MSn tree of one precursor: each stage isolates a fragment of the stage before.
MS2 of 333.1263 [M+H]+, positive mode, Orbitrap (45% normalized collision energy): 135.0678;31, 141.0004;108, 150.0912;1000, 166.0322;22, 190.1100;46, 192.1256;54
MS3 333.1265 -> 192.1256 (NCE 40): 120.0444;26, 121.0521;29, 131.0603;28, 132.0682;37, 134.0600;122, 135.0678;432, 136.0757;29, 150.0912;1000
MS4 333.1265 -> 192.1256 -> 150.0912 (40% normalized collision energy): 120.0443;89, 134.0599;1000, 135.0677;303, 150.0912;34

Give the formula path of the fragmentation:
C17H21N2O3S+ -(C6H5O2S)-> C11H16N2O+ -(C2H4N)-> C9H12NO+
Question: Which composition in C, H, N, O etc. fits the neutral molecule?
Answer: C17H20N2O3S
Question: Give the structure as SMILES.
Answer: COc1ccccc1N1CCN(Cc2ccsc2C(=O)O)CC1
